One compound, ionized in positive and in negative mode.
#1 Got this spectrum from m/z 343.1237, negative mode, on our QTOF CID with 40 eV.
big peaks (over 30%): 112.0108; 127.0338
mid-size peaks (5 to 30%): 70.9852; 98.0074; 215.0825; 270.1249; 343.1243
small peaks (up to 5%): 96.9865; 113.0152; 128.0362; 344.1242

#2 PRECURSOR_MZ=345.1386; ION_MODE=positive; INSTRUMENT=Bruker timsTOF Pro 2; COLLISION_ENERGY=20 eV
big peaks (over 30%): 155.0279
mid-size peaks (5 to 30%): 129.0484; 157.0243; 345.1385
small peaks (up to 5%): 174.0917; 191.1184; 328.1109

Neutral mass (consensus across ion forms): 344.1310 from 343.1237 as [M-H]-; 344.1313 from 345.1386 as [M+H]+
1. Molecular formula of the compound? C17H20N4O2S
2. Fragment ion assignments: from the [M-H]- precursor, 215.0825 C12H11N2O2-; 127.0338 C5H7N2S-; 112.0108 C4H4N2S-; 98.0074 C4H4NS-
3. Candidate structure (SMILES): CNc1snc(C)c1C(=O)NCc1cccc(N2CCCC2=O)c1
